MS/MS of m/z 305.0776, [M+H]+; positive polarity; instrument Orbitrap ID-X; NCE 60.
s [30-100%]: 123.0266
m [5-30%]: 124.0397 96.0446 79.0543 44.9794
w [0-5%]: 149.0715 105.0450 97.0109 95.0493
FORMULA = C15H16N2OS2
SMILES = O=C(c1ccccn1)N1CCSC(c2cccs2)CC1
